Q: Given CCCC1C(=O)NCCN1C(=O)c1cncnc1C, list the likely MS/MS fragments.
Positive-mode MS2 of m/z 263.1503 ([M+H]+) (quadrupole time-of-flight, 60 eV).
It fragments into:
mass       norm. int. Annotation
--------------------------------
137.069    11.5
121.040    78.5       C6H5N2O+
108.046    7.7        C6H6NO+
95.061     6.9        C5H7N2+
94.029     47.1       C5H4NO+
93.045     100.0      C5H5N2+
92.050     7.1        C6H6N+
87.056     5.6        C3H7N2O+
80.049     6.1        C5H6N+
79.054     7.4        C6H7+
77.038     8.3
66.034     95.9       C4H4N+
